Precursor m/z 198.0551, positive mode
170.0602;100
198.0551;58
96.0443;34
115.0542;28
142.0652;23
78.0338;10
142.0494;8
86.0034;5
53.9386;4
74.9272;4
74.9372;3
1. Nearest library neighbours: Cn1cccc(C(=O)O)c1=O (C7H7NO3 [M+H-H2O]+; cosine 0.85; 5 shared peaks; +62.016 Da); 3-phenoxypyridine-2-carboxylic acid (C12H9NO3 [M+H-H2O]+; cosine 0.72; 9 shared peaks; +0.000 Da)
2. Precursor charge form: [M+H-H2O]+
3. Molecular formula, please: C12H9NO3
4. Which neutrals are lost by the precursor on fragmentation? CO (carbon monoxide) to 170.0602
5. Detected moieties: carboxylic acid, benzene ring, pyridine
6. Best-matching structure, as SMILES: c1cccnc1Oc1ccccc1C(=O)O
7. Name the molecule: 2-(pyridin-2-yloxy)benzoic acid
8. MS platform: Orbitrap ID-X
9. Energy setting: NCE 45%
